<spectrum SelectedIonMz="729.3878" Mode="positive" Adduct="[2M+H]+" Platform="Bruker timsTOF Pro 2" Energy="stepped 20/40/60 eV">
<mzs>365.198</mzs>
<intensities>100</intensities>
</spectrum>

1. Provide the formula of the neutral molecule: C21H24N4O2
